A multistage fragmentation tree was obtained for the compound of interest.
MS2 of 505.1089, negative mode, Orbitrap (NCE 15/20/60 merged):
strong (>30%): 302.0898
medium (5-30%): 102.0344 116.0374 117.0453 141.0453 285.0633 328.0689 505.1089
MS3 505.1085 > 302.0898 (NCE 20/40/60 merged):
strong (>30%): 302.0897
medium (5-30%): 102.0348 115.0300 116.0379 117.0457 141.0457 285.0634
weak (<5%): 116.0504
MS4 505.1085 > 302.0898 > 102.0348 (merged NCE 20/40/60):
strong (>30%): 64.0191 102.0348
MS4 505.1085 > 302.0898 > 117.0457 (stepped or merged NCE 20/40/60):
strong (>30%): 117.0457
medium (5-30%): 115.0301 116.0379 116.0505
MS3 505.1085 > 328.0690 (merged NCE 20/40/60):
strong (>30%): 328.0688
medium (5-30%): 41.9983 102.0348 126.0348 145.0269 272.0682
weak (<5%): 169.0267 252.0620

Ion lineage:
C24H15F6N4O2- -(C8H4F3NO2)-> C16H11F3N3- -(C9H7F3N2)-> C7H4N-
C24H15F6N4O2- -(C8H4F3NO2)-> C16H11F3N3- -(C9H6F3N)-> C7H5N2-
Question: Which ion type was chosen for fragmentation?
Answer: [M-H]-
Question: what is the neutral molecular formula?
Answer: C24H16F6N4O2
Question: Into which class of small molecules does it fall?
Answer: Phenylpropanoids and polyketides > Stilbenes
Question: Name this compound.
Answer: Metaflumizone
Question: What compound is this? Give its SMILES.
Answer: c1(C(F)(F)F)cccc(C(Cc2ccc(C#N)cc2)=NNC(=O)Nc2ccc(OC(F)(F)F)cc2)c1
